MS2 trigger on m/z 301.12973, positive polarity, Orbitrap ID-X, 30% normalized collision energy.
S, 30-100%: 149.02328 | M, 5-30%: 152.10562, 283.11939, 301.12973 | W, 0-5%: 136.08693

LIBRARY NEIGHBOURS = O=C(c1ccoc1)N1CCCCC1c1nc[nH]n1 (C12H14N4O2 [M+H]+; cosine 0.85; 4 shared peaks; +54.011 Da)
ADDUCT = [M+H]+
FORMULA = C15H16N4O3
PRECURSOR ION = C15H17N4O3+
FRAGMENTS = 283.11939 C15H15N4O2+; 152.10562 C7H12N4+; 149.02328 C8H5O3+
GROUPS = amide; benzene ring; pyrimidine
SMILES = C(NC(=O)c1ccc2c(c1)OCO2)c1ccnc(N(C)C)n1
